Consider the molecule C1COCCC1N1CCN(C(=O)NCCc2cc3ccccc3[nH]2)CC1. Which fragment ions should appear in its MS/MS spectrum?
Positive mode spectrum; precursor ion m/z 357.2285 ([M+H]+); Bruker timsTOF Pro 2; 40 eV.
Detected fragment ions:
144.082:100 171.150:82 187.087:13 143.074:12 99.092:10 86.068:5 117.069:3 179.116:3 132.082:3 87.091:2 130.065:2 85.086:2
Collision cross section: 249.1
